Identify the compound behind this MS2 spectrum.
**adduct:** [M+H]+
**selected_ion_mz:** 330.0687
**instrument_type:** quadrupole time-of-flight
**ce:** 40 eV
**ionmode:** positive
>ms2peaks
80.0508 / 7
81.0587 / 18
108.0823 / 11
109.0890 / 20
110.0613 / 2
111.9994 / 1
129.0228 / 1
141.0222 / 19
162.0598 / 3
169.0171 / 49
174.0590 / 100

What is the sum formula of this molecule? C13H16ClN3O3S. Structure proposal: O=C(CN1CC2CCS(=O)(=O)C2C1)Nc1ccc(Cl)cn1.
